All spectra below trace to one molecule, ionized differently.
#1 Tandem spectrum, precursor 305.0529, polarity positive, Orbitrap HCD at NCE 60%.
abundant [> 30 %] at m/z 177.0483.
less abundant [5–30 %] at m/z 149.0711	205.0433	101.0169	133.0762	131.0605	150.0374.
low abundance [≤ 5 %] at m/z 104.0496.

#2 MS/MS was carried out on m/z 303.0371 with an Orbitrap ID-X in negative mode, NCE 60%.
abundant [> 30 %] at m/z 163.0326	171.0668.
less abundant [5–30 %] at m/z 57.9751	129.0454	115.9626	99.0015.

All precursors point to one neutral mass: 304.0456 from 305.0529 as [M+H]+, 304.0444 from 303.0371 as [M-H]-.
1. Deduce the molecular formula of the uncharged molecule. C13H12N4OS2
2. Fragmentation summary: from the [M-H]- precursor, 163.0326 C8H7N2S-, 129.0454 C8H5N2-, 99.0015 C3H3N2S-, 57.9751 CNS-
3. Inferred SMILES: Cc1cc(C)c(C#N)c(SCC(=O)Nc2nccs2)n1
